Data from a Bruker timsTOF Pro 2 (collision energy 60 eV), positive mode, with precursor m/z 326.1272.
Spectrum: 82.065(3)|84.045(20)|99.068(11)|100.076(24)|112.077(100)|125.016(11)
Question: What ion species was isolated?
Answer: [M+H]+
Question: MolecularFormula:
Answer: C15H20ClN3O3
Question: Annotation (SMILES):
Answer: CC1OCCN(CC(=O)NCc2cccc(Cl)c2)C1C(N)=O
